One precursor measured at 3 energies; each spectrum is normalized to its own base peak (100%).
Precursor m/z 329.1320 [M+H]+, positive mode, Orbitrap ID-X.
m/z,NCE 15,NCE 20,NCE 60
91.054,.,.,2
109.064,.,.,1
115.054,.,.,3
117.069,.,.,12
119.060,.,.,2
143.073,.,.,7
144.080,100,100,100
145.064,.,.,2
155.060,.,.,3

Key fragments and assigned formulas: 144.080 C10H10N+. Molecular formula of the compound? C18H20N2O2S. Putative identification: N-[2-(1H-indol-3-yl)ethyl]-N,4-dimethylbenzenesulfonamide. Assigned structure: Cc1ccc(S(=O)(=O)N(C)CCc2c[nH]c3ccccc23)cc1.
